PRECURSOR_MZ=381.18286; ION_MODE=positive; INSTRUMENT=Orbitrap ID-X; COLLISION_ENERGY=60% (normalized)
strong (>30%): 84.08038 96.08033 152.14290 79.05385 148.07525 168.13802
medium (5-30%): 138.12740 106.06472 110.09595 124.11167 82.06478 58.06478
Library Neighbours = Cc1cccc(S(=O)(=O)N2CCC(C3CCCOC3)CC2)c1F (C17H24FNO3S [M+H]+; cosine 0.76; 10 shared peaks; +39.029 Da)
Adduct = [M+H]+
Neutral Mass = 380.1770
Formula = C19H28N2O4S
Fragments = 152.14290 C10H18N+; 96.08033 C6H10N+; 84.08038 C5H10N+
Diagnostic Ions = 84.08038 = tetrahydropyridinium (piperidine type)
Smiles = CC(=O)Nc1cc(S(=O)(=O)N2CCCC(CC3CCOC3)C2)ccc1C
